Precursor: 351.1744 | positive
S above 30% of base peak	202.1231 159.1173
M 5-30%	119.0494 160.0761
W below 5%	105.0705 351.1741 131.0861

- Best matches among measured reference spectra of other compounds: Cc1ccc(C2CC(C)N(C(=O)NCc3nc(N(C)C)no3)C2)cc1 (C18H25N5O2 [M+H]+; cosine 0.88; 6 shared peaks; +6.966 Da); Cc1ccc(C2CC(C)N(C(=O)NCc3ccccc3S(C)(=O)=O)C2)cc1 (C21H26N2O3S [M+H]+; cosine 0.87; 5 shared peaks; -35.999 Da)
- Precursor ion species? [M+H]+
- Monoisotopic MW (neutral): 350.1664
- What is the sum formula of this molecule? C18H26N2O3S
- SMILES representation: Cc1ccc(C2CC(C)N(C(=O)N(C)C3CCS(=O)(=O)C3)C2)cc1
- Which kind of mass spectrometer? Bruker timsTOF Pro 2
- Energy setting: 20 eV
- Collision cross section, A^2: 189.6
